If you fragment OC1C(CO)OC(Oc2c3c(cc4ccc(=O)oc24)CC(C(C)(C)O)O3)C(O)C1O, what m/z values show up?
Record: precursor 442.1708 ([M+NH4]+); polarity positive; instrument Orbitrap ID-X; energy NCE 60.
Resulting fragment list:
(85.0283, 2) "C4H5O2+"
(143.0856, 2)
(163.0391, 7) "C9H7O3+"
(171.0807, 3)
(191.0340, 100) "C10H7O4+"
(192.0417, 6) "C10H8O4+"
(199.0754, 3) "C13H11O2+"
(205.0497, 3) "C11H9O4+"
(227.0708, 5) "C14H11O3+"
(229.0498, 3) "C13H9O4+"
(230.0577, 5) "C13H10O4+"
(245.0810, 54) "C14H13O4+"
(263.0915, 43) "C14H15O5+"
